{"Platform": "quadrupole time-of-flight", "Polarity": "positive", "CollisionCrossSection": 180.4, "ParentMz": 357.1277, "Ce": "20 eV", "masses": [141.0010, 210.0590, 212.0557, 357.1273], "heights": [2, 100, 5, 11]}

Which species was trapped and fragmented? [M+H]+. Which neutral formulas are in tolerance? C19H20N2O3S (+2.7 ppm), C18H19F3O4 (-8.8 ppm), C19H17FN2O4 (+9.0 ppm); 99 CHNOPSFCl formulas within 10 ppm. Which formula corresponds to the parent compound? C19H20N2O3S. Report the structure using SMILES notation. O=C(C1CCCN1S(=O)(=O)c1ccccc1)N1CCc2ccccc21.
